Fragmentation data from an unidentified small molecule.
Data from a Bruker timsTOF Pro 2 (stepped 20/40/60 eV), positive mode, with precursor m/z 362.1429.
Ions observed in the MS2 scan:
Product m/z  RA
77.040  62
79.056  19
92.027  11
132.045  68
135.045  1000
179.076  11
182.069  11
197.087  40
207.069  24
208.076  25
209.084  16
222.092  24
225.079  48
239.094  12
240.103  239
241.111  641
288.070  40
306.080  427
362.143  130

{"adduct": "[M+H]+", "neutral_mass": "361.1348", "precursor_ion": "C19H24NO4S+", "fragments": "306.080 C15H16NO4S+; 241.111 C15H15NO2+; 135.045 C8H7O2+", "diagnostic_ions": "135.045 = methylenedioxybenzyl or methoxybenzoyl; 77.040 = phenyl", "formula": "C19H23NO4S", "smiles": "COc1ccccc1C(=O)Nc1cccc(CS(=O)(=O)C(C)(C)C)c1", "name": "2-methoxy-N-{3-[(2-methylpropane-2-sulfonyl)methyl]phenyl}benzamide"}
